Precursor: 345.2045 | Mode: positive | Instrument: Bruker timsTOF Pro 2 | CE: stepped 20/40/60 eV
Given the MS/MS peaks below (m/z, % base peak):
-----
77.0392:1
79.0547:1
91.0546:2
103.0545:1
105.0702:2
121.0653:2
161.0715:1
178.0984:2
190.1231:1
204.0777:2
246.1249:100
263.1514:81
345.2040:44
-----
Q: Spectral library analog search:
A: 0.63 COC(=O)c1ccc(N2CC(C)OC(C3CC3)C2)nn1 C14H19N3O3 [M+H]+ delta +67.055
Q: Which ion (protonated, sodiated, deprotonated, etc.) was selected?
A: [M+H]+
Q: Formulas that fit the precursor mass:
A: C11H30Cl2N8 (+0.5 ppm), C15H29N4O3P (-1.5 ppm), C17H24N6O2 (+3.3 ppm), C16H28N2O6 (+7.2 ppm); 37 CHNOPSFCl formulas within 10 ppm
Q: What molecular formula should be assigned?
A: C17H24N6O2
Q: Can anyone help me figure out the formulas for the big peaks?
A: 263.1514 C13H19N4O2+; 246.1249 C13H16N3O2+
Q: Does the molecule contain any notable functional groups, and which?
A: amide, piperidine, imidazole, pyrazole
Q: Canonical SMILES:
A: Cc1nccn1CCCC(=O)N1CCCC(c2cc(C(N)=O)[nH]n2)C1
